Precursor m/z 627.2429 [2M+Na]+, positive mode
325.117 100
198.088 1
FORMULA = C16H18N2O4
GROUPS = carboxylic acid, amide, benzene ring
SMILES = Cc1ccccc1CC(CNC(=O)c1ncoc1C)C(=O)O
INSTRUMENT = Bruker timsTOF Pro 2
COLLISION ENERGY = 40 eV
CCS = 245.1
